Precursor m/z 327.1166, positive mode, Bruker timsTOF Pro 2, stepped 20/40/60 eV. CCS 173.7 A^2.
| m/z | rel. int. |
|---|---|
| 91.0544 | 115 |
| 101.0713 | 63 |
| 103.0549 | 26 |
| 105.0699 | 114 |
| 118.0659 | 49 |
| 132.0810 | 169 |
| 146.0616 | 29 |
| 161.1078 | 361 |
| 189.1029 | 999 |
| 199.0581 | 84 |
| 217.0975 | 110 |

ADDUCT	[M+H]+
FORMULA	C18H18N2O2S
FRAGMENTS	189.1029 C11H13N2O+, 161.1078 C10H13N2+, 132.0810 C9H10N+
GROUPS	amide; lactam; thioether; benzene ring; piperazine
NAME	4-[2-phenyl-2-(phenylsulfanyl)acetyl]piperazin-2-one
SMILES	O=C1CN(C(=O)C(Sc2ccccc2)c2ccccc2)CCN1
